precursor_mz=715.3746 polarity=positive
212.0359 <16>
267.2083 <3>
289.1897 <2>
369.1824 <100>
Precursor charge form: [2M+Na]+. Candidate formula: C16H30N2O4S. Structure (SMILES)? CC(C)COC1CCN(C(=O)NCC2(CS(C)(=O)=O)CC2)CC1. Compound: N-{[1-(methanesulfonylmethyl)cyclopropyl]methyl}-4-(2-methylpropoxy)piperidine-1-carboxamide. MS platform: Bruker timsTOF Pro 2. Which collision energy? 60 eV. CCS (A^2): 273.0.
